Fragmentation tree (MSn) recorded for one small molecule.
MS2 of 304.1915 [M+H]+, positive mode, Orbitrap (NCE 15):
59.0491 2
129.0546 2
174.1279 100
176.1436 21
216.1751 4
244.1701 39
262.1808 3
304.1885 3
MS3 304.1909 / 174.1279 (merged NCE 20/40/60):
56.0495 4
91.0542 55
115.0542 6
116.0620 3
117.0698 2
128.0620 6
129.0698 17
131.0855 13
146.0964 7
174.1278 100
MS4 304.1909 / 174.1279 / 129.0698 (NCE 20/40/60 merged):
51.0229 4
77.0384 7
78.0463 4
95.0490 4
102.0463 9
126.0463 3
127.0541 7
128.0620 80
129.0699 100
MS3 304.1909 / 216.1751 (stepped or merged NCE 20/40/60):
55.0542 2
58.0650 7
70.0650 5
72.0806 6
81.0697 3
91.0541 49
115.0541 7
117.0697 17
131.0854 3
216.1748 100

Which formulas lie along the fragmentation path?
C18H26NO3+, minus C6H10O3 gives C12H16N+, minus C2H7N gives C10H9+
C18H26NO3+, minus C3H4O3 gives C15H22N+
formula	C18H25NO3
smiles	CC(=O)OC(C)(C)C(=O)N1CCCCC(c2ccccc2)C1
